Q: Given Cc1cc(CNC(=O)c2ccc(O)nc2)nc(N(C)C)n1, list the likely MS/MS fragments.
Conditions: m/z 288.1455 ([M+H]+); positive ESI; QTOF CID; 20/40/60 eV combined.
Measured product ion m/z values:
strong (>30%): 288.1459 [C14H18N5O2+] 122.0239 [C6H4NO2+] 167.1296 [C8H15N4+] 173.0714 150.1029 [C8H12N3+] 94.0291 [C5H4NO+]
medium (5-30%): 131.0611 [C8H7N2+] 166.1209
